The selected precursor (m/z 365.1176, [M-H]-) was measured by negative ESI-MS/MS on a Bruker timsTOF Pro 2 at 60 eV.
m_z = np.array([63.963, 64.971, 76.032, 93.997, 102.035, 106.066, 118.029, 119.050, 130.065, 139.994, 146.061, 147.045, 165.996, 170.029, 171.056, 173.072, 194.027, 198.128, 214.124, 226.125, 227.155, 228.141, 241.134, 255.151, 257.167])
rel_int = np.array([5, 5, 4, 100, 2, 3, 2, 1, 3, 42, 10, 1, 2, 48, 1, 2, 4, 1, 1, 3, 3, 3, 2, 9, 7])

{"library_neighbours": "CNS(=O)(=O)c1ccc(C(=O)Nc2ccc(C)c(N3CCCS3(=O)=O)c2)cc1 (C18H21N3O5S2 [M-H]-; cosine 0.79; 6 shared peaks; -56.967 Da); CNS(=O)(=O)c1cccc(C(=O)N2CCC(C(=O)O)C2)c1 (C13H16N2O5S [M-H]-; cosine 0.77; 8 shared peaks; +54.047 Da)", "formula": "C17H22N2O5S", "rdbe": "8", "smiles": "CNS(=O)(=O)c1ccc(C(=O)N2C(C(=O)O)CC3CCCCC32)cc1"}
